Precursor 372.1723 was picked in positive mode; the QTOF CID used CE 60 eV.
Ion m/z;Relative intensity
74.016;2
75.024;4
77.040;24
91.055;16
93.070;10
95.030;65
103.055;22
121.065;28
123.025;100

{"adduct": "[M+H]+", "formula": "C20H22FN3O3", "smiles": "CC(NC(=O)N1CCN(C(=O)c2cccc(F)c2)CC1)c1cccc(O)c1"}
